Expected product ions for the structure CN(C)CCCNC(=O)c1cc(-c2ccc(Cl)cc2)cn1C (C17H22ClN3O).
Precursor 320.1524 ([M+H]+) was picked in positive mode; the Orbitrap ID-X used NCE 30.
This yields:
86.0962 / 29
118.0651 / 107
123.0553 / 23
129.1019 / 590
198.1023 / 76
218.0368 / 340
275.0947 / 1000
320.1498 / 164
